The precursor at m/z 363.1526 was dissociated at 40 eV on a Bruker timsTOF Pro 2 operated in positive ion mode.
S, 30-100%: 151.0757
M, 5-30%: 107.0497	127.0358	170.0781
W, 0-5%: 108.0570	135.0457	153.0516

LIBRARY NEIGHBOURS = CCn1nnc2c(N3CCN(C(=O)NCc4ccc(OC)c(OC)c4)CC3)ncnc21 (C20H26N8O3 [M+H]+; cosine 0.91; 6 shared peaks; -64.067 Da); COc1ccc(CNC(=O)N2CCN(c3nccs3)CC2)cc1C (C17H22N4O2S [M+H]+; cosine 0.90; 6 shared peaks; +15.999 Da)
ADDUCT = [M+H]+
CANDIDATE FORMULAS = C19H20F2N2O3 (+3.1 ppm), C12H23N6O5P (-4.0 ppm), C23H23O2P (+4.9 ppm), C16H27ClN2O3S (+6.2 ppm); 92 CHNOPSFCl formulas within 10 ppm
FORMULA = C19H20F2N2O3
PRECURSOR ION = C19H21F2N2O3+
FRAGMENTS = 170.0781 C9H10F2N+, 153.0516 C9H7F2+, 151.0757 C9H11O2+, 127.0358 C7H5F2+, 107.0497 C7H7O+
SMILES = COc1ccc(CNC(=O)NC2CC2c2c(F)cccc2F)cc1OC
